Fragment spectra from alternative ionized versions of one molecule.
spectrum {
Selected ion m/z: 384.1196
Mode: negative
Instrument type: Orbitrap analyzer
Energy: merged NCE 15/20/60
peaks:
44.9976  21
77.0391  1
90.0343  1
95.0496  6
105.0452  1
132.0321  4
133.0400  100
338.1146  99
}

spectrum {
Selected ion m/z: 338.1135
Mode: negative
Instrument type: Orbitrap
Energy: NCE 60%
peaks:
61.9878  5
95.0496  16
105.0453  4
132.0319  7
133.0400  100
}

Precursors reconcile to 339.1214 from 384.1196 as [M+HCOO]-, 339.1208 from 338.1135 as [M-H]-.
Q: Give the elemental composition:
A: C18H17N3O4
Q: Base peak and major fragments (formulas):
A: from the [M-H]- precursor, 133.0400 C7H5N2O-, 132.0319 C7H4N2O-, 105.0453 C6H5N2-, 95.0496 C6H7O-
Q: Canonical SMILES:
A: c1cc(C(=O)OC)ccc1C(=O)NCCn1cc(-c2ccco2)cn1
